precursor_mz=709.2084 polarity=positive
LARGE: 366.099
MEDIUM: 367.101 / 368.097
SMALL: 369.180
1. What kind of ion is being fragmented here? [2M+Na]+
2. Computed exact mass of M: 343.1090
3. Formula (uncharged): C15H21NO6S
4. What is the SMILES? COCc1cccc(S(=O)(=O)N2CCCC2(COC)C(=O)O)c1
5. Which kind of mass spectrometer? Bruker timsTOF Pro 2
6. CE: 40 eV
7. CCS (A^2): 242.5
